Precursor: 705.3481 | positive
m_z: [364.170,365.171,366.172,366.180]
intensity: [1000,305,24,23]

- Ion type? [2M+Na]+
- Neutral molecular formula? C21H24FNO2
- Anyone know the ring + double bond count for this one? 10
- Which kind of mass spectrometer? Bruker timsTOF Pro 2
- Which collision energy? 60 eV
- Collision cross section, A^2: 260.2
